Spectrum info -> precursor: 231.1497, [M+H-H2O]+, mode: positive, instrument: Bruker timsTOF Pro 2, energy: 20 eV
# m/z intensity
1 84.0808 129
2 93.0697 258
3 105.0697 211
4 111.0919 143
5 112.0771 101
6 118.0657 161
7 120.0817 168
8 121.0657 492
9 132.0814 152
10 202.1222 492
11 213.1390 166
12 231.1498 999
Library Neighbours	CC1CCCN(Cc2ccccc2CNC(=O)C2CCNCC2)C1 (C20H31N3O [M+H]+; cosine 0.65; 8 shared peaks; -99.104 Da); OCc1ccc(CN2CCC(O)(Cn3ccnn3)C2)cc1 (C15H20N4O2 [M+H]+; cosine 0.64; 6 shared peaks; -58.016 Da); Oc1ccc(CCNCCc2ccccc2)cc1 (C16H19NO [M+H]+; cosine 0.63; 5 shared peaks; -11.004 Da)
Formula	C14H20N2O2
Fragments	202.1222 C13H16NO+, 121.0657 C8H9O+, 93.0697 C7H9+
Diagnostic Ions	84.0808 = tetrahydropyridinium (piperidine type)
Smiles	O=C(NCc1ccccc1CO)C1CCCNC1
